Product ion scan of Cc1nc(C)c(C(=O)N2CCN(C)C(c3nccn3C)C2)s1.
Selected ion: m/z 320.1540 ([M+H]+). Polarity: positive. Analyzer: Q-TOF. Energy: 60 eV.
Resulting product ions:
# Product m/z | abundance
70.995 | 36
83.061 | 40
97.076 | 16
98.084 | 15
112.022 | 100
135.092 | 4
140.017 | 69
142.013 | 4
164.095 | 6
168.072 | 3
